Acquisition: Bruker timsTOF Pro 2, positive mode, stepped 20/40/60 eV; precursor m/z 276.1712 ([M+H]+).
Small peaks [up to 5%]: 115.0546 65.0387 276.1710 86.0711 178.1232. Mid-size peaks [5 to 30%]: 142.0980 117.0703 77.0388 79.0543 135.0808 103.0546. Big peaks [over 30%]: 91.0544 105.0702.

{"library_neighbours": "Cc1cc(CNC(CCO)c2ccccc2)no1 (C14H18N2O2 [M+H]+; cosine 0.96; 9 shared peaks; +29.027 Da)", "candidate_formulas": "C15H21N3O2 (+2.0 ppm), C14H26ClNO2 (-4.7 ppm), C10H22ClN7 (+5.1 ppm), C10H21F4N3O (+6.7 ppm), C8H18FN9O (+7.6 ppm); 8 CHNOPSFCl formulas within 10 ppm", "formula": "C15H21N3O2", "fragments": "142.0980 C6H12N3O+, 117.0703 C9H9+, 105.0702 C8H9+, 91.0544 C7H7+, 77.0388 C6H5+", "smiles": "CCc1nc(CN(C)C(CCO)c2ccccc2)no1"}
